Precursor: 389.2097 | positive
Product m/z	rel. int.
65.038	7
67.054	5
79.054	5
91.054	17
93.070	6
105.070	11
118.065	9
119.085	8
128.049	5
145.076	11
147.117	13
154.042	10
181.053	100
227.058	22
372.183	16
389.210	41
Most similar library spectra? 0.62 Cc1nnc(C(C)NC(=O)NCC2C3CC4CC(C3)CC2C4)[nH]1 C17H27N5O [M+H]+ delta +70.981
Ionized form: [M+H]+
Exact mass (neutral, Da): 388.2030
Formulas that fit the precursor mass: C21H29ClN4O (-1.5 ppm), C24H27F3O (+2.6 ppm), C22H24N6O (+3.3 ppm), C15H33FN2O6S (-4.9 ppm); 41 CHNOPSFCl formulas within 5 ppm
Best-fit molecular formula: C21H29ClN4O
Peak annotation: 372.183 C21H27ClN3O+, 181.053 C9H10ClN2+, 91.054 C7H7+
Which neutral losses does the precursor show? H3N (ammonia) to 372.183
Deduced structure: O=C(c1ccc(Cl)c(N2CCCC2)n1)N1CCCCC12CC1CCC(C2)N1
Which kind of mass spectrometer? Orbitrap ID-X, MSn scans merged into one pseudo-MS2
Collision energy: NCE 20/40/45/60 merged
